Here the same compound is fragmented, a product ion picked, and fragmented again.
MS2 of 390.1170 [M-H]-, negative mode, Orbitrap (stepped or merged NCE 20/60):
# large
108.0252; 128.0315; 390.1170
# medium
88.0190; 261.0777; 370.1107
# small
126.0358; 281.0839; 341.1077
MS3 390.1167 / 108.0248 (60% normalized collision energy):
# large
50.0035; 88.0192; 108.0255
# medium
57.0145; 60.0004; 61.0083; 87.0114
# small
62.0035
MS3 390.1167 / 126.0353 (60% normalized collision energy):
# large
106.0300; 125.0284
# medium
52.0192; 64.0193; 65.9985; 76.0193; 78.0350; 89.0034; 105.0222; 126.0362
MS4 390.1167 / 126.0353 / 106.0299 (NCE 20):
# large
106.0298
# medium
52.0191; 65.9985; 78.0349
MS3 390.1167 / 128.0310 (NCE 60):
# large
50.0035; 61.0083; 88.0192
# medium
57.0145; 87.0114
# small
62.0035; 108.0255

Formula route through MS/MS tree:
C21H14F2N5O-, minus C15H11FN4O gives C6H3FN-
C21H14F2N5O-, minus C15H10N4O gives C6H4F2N-
Question: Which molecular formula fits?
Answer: C21H15F2N5O
Question: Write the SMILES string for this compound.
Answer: Nc1ccc(F)c(C(=O)c2c[nH]c3ncc(-c4cnc(C5CC5)nc4)cc23)c1F
